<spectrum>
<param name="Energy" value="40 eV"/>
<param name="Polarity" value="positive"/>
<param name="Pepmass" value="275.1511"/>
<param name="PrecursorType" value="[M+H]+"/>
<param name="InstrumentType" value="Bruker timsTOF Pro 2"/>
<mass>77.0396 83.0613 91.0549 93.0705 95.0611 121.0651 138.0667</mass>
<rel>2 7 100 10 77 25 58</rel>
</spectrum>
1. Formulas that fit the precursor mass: C11H19FN4O3 (-1.1 ppm), C6H20ClFN8O (+2.0 ppm), C14H18N4O2 (+3.1 ppm), C13H23ClN2O2 (-3.6 ppm); 13 CHNOPSFCl formulas within 10 ppm
2. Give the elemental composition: C14H18N4O2
3. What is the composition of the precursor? C14H19N4O2+
4. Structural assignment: c1(CNC(=O)NCc2ccnn2C)ccccc1OC
